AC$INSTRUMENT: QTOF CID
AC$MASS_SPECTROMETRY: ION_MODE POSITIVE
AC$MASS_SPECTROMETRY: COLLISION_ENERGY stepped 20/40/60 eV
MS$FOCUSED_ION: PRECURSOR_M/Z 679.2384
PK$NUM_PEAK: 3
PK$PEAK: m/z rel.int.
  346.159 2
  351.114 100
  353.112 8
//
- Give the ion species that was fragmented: [2M+Na]+
- Which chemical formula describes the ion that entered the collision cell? C36H40N4NaO4S2+
- What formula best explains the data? C18H20N2O2S
- rdbe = 10
- What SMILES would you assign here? Cc1ccccc1NC(=O)C(C)SCC(=O)Nc1ccccc1
- Compound: N-(2-methylphenyl)-2-{[(phenylcarbamoyl)methyl]sulfanyl}propanamide
